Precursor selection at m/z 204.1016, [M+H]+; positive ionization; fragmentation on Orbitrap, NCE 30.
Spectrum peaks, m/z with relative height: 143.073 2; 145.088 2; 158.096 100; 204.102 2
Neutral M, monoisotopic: 203.0946. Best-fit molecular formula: C12H13NO2. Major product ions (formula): 158.096 C11H12N+. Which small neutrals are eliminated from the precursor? CH2O2 (formic acid (or H2O + CO)) to 158.096. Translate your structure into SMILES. Cc1ccc2[nH]c(C)c(CC(=O)O)c2c1.
